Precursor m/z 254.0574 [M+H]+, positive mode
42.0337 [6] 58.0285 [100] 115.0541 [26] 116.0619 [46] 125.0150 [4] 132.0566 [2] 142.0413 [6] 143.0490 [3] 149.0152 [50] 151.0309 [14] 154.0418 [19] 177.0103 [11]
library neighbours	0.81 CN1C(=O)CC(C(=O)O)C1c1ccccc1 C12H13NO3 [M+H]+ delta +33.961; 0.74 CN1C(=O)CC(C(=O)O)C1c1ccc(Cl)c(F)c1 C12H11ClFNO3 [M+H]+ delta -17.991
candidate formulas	C10H8FN3O4 (+0.9 ppm), C12H12ClNO3 (-1.8 ppm), C6H13ClN5O2P (+2.3 ppm), C7H9F2N3O5 (-3.6 ppm), C11H4FN7 (-4.3 ppm); 12 CHNOPSFCl formulas within 5 ppm
formula	C12H12ClNO3
diagnostic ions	125.0150 = chlorobenzyl
smiles	CN1C(=O)CC(C(=O)O)C1c1cccc(Cl)c1
instrument	Orbitrap ID-X
collision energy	NCE 60%
